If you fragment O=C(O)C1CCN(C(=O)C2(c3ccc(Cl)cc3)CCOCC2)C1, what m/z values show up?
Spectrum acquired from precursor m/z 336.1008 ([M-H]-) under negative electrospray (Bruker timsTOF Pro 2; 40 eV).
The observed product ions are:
dominant, above 30% of base peak	159.082 [C11H11O-] 195.058 [C11H12ClO-]
intermediate, 5-30%	129.070 [C10H9-]
minor, below 5%	193.044 [C11H10ClO-]
Collision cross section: 186.6
